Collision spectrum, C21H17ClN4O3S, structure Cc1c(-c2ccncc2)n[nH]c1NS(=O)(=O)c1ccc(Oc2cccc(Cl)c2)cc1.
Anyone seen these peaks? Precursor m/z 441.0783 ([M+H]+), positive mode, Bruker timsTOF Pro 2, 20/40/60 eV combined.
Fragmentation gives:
441.079 75 C21H18ClN4O3S+
174.090 100
173.083 11 C9H9N4+
159.068 2
157.064 16
156.056 3 C9H6N3+
146.078 11
145.076 5
132.068 3
130.053 19
118.066 4
96.056 5 C4H6N3+
94.053 2
79.042 14 C5H5N+
